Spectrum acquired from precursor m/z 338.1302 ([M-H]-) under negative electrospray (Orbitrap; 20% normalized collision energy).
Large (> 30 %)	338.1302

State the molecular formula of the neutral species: C19H18FN3O2. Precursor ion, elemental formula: C19H17FN3O2-. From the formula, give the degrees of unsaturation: 12.
